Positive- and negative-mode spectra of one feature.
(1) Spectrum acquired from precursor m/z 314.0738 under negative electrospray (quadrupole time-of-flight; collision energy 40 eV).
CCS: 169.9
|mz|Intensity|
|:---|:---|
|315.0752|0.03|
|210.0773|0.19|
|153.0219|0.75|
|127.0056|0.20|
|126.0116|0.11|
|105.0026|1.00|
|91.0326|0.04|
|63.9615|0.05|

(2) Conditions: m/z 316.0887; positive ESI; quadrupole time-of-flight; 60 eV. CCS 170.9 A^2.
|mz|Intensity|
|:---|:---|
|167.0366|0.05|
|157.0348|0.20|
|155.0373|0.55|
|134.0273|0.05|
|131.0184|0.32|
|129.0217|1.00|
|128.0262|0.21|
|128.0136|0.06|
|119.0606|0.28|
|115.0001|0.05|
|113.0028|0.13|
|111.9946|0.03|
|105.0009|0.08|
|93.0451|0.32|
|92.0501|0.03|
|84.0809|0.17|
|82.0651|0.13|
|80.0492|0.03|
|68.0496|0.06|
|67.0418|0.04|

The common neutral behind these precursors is 315.0811 from 314.0738 as [M-H]-; 315.0814 from 316.0887 as [M+H]+.
Q: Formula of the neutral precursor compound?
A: C13H18ClN3O2S
Q: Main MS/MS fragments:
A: from the [M+H]+ precursor, 155.0373 C7H8ClN2+, 129.0217 C5H6ClN2+, 119.0606 C7H7N2+, 93.0451 C5H5N2+, 84.0809 C5H10N+
Q: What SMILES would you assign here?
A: O=S(=O)(C1CC1)N1CCC(Nc2ccncc2Cl)CC1
